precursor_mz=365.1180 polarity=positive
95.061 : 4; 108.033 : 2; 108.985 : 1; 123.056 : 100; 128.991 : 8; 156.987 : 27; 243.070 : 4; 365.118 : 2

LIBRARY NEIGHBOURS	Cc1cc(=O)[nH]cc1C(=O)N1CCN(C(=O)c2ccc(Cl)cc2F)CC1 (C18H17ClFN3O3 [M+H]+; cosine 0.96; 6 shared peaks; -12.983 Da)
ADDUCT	[M+H]+
FORMULA	C17H18ClFN4O2
SMILES	CCc1[nH]ncc1C(=O)N1CCN(C(=O)c2ccc(F)cc2Cl)CC1
INSTRUMENT	Bruker timsTOF Pro 2
COLLISION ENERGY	20/40/60 eV combined
CCS	187.1
